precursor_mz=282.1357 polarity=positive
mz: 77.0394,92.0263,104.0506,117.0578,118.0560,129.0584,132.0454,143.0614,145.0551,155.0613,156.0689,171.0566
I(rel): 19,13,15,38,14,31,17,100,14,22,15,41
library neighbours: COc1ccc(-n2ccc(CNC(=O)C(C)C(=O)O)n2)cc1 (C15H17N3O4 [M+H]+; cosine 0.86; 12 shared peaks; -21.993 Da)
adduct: [M+H]+
neutral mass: 281.1277
formula: C15H15N5O
smiles: COc1ccc(-n2ccc(CNc3cnccn3)n2)cc1
instrument: Bruker timsTOF Pro 2
collision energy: 60 eV
ccs: 166.2
